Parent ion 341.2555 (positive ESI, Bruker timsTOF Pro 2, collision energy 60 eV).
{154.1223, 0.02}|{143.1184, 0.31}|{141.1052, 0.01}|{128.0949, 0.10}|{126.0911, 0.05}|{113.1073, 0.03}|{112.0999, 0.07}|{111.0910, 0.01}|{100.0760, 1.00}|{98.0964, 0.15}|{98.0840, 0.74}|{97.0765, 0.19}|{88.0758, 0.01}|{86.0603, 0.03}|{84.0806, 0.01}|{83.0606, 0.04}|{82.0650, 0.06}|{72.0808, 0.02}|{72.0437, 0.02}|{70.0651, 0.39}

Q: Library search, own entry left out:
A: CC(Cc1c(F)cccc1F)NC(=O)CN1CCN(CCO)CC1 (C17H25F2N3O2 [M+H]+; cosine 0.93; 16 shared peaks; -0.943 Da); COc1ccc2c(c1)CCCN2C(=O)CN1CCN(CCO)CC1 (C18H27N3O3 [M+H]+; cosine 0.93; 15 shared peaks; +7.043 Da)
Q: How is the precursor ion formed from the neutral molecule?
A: [M+H]+
Q: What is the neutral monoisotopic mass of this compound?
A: 340.2474
Q: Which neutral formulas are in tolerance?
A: C10H32N10OS (+0.3 ppm), C14H33FN4O4 (-1.1 ppm), C17H32N4O3 (+2.3 ppm), C17H32F4N2 (-5.7 ppm), C12H30F2N8O (-8.3 ppm); 13 CHNOPSFCl formulas within 10 ppm
Q: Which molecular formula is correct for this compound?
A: C17H32N4O3
Q: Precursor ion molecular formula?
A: C17H33N4O3+
Q: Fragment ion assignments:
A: 143.1184 C7H15N2O+, 128.0949 C6H12N2O+, 112.0999 C6H12N2+, 100.0760 C5H10NO+, 98.0964 C6H12N+, 98.0840 C5H10N2+, 97.0765 C5H9N2+, 70.0651 C4H8N+
Q: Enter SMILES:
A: C(O)CN1CCN(CC(=O)NCCCN2CCCCCC2=O)CC1
